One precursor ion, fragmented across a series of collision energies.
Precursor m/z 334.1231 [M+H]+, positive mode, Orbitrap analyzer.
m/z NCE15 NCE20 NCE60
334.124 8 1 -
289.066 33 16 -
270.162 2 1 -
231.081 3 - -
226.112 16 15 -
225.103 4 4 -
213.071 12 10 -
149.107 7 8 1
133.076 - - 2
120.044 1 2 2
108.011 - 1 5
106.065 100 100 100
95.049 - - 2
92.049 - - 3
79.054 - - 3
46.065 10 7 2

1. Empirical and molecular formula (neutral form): C16H19N3O3S
2. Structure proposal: CN(C)S(=O)(=O)N(CC(=O)Nc1ccccc1)c1ccccc1
